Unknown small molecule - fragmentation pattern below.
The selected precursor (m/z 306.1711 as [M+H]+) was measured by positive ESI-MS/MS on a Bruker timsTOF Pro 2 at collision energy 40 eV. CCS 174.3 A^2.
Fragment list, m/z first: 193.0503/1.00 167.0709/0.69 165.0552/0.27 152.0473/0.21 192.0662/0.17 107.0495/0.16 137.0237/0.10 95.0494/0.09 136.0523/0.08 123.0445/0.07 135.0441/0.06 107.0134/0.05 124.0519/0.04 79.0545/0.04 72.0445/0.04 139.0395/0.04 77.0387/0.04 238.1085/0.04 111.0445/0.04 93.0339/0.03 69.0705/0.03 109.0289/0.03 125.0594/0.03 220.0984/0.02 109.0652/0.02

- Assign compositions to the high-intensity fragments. 193.0503 C10H9O4+; 167.0709 C9H11O3+; 165.0552 C9H9O3+
- Determine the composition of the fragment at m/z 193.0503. C10H9O4+
- Neutral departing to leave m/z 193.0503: C7H15N
- Which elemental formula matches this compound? C17H23NO4
- Moieties: amide, methoxy, benzene ring
- SMILES: CCN(C(=O)c1cc(OC)c2c(c1)OCCO2)C1CCCC1
- Name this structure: N-cyclopentyl-N-ethyl-8-methoxy-2,3-dihydro-1,4-benzodioxine-6-carboxamide
